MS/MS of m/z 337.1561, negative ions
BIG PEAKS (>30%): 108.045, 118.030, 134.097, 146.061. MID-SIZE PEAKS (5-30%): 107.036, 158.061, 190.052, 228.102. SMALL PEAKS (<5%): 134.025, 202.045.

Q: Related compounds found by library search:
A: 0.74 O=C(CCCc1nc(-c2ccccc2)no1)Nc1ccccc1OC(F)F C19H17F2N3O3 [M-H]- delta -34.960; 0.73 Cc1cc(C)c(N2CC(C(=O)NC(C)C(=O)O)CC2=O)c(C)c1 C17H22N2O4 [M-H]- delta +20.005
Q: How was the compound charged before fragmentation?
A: [M-H]-
Q: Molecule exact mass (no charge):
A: 338.1630
Q: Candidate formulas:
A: C20H22N2O3 (+1.0 ppm), C14H28Cl2N4O (-1.9 ppm), C16H18N8O (+8.9 ppm); 45 CHNOPSFCl formulas within 10 ppm
Q: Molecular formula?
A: C20H22N2O3
Q: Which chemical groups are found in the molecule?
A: amide, lactam, phenol, benzene ring
Q: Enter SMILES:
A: CC(C)c1cccc(N2CC(C(=O)Nc3ccccc3O)CC2=O)c1
Q: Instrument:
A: Bruker timsTOF Pro 2
Q: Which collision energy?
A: 40 eV
Q: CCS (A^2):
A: 198.2
